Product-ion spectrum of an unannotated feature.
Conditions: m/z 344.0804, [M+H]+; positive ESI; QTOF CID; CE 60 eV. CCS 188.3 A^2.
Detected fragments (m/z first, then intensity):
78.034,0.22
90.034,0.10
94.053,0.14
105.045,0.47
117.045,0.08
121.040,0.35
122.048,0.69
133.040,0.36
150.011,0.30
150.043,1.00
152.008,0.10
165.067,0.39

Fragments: 133.040 C7H5N2O+; 121.040 C6H5N2O+; 105.045 C6H5N2+
Formula: C17H14ClN3O3
Rdbe: 12
Groups: amide; methoxy; benzene ring; pyridine; aryl chloride
Smiles: COc1ccc(NC(=O)c2cc(-c3cccc(Cl)c3)no2)c(C)n1
